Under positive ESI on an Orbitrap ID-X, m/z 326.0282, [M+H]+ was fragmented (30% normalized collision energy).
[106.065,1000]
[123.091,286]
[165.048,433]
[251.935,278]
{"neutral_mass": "325.0207", "formula": "C14H13Cl2N3S", "smiles": "S=C(NCCc1ccccn1)Nc1ccc(Cl)c(Cl)c1", "name": "N-(3,4-dichlorophenyl)-N'-[2-(2-pyridinyl)ethyl]thiourea"}
